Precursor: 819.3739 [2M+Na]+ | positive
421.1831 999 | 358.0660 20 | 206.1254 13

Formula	C19H25F3N4O2
Instrument	Bruker timsTOF Pro 2
Collision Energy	40 eV
Ccs	269.8
